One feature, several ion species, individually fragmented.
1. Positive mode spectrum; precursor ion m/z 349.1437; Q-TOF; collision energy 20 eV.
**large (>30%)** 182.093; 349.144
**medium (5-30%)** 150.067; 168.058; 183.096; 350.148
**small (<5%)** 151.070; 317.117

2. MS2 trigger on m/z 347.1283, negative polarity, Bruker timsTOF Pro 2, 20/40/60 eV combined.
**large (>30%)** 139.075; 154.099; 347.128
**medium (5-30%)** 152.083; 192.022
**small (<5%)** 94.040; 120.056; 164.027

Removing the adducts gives 348.1364 from 349.1437 as [M+H]+; 348.1356 from 347.1283 as [M-H]-.
Question: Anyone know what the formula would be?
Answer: C17H21ClN4O2
Question: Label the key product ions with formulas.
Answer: from the [M-H]- precursor, 192.022 C10H7ClNO-; 154.099 C7H12N3O-; 152.083 C7H10N3O-; 94.040 C4H4N3-
Question: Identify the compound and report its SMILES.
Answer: COCCc1cc(NC(=O)N2CCc3cc(Cl)ccc3C2)n(C)n1
